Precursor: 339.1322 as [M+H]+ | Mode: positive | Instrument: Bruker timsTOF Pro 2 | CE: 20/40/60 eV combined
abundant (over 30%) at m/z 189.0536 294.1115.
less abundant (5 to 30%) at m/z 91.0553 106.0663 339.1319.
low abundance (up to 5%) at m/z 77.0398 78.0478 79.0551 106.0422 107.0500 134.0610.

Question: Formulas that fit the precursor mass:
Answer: C9H20Cl2N10 (-0.1 ppm), C17H17F3N2O2 (+2.1 ppm), C10H20FN6O4P (-5.5 ppm), C12H18N8O2S (-7.2 ppm); 72 CHNOPSFCl formulas within 10 ppm
Question: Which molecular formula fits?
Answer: C17H17F3N2O2
Question: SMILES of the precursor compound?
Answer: NC(=O)C(NCc1cccc(OCC(F)(F)F)c1)c1ccccc1
